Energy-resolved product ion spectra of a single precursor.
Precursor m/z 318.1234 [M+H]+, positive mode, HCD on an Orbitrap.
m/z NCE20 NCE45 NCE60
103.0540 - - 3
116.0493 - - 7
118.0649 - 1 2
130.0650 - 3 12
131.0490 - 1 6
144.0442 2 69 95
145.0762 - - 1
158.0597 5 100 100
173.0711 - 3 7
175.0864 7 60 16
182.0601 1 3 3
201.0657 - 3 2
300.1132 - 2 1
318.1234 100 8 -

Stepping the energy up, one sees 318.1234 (C19H16N3O2+) lose its lead to 158.0597 (C10H8NO+).
FRAGMENTS	175.0864 C10H11N2O+; 158.0597 C10H8NO+; 144.0442 C9H6NO+; 130.0650 C9H8N+
FORMULA	C19H15N3O2
SMILES	O=C(NCc1ccc(-c2ccoc2)nc1)c1c[nH]c2ccccc12
